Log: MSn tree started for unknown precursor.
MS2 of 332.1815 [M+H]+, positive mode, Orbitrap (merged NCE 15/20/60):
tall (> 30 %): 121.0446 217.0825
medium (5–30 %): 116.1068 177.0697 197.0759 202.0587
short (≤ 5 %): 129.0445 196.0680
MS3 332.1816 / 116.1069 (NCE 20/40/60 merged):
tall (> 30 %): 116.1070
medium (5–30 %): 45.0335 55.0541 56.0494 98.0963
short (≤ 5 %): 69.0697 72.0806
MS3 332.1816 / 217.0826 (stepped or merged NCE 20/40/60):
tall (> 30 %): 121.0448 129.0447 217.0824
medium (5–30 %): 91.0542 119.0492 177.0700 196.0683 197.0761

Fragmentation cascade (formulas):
C20H24F2NO+, minus C14H10F2 gives C6H14NO+
C20H24F2NO+, minus C6H13NO gives C14H11F2+
- Molecular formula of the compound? C20H23F2NO
- Output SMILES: CC(OCCN1CCCC1)(c1ccc(F)cc1)c1ccc(F)cc1
